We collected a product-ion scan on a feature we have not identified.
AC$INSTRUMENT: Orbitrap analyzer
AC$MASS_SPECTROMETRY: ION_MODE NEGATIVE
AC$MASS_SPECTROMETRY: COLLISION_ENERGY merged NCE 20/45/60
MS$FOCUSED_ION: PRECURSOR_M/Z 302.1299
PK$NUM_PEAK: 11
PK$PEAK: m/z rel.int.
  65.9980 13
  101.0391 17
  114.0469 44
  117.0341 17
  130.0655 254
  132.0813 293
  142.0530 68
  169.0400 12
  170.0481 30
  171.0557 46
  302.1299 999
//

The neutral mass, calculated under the [M-H]- assumption, is 302.1299 + 1.0073 = 303.1372 Da.
Neutral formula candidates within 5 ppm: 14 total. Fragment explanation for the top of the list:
C19H17N3O 0.0 ppm, 100%
C11H19ClFN7 -0.9 ppm, 98%
C9H15F2N9O +1.4 ppm, 100%
C16H18FN3O2 -3.7 ppm, 100%
C7H20F2N7O2P -4.1 ppm, 86%
Equal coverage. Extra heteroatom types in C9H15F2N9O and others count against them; C19H17N3O stands (0.0 ppm, RDBE 13).
Diagnostic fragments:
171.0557 C10H7N2O-, loss of C9H9N
170.0481 C10H6N2O-, loss of C9H10N
142.0530 C9H6N2-, loss of C10H10NO
132.0813 C9H10N-, loss of C10H6N2O
130.0655 C9H8N-, loss of C10H8N2O
114.0469 C9H6-, loss of C10H10N3O
All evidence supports C19H17N3O with the connectivity CC1CN(C(=O)c2cn[nH]c2-c2ccccc2)c2ccccc21.
